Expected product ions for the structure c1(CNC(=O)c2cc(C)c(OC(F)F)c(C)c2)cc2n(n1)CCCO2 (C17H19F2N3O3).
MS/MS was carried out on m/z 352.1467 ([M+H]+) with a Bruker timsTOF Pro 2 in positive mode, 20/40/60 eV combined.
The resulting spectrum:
77.039(3)
103.055(2)
121.065(2)
123.061(5)
137.072(100)
149.060(18)
199.057(24)
352.148(28)
